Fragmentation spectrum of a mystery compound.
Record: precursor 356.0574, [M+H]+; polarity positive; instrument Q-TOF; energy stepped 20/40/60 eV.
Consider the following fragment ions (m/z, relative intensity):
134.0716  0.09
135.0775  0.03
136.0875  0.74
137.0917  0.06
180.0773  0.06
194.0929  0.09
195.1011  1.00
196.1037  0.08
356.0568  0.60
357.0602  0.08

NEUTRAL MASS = 355.0490
PRECURSOR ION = C15H16Cl2N3O3+
FRAGMENTS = 194.0929 C9H12N3O2+, 136.0875 C7H10N3+, 134.0716 C7H8N3+
FORMULA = C15H15Cl2N3O3
RDBE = 9
GROUPS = ester, methoxy, benzene ring, aryl chloride
SMILES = COC(=O)C1CCn2c(COc3ccc(Cl)cc3Cl)nnc2C1
